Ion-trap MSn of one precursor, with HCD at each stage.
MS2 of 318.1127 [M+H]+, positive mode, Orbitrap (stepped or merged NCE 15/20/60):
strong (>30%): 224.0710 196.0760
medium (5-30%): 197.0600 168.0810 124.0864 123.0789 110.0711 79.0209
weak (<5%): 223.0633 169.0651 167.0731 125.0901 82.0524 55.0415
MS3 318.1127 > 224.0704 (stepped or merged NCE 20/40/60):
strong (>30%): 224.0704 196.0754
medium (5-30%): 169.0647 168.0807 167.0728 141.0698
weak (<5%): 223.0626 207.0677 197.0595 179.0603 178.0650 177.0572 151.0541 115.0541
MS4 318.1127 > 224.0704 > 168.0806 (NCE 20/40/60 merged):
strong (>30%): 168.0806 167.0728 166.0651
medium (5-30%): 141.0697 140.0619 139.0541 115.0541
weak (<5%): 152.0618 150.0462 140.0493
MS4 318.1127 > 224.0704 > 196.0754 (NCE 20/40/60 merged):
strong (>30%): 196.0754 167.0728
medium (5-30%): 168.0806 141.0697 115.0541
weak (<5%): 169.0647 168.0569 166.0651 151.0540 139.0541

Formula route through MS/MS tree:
C20H16NO3+ -(C6H6O)-> C14H10NO2+ -(C2O2)-> C12H10N+
C20H16NO3+ -(C6H6O)-> C14H10NO2+ -(CO)-> C13H10NO+
Formula: C20H15NO3
Smiles: c1cc(O)ccc1C1(c2ccc(O)cc2)C(=O)Nc2ccccc21
Name: Oxyphenisatin
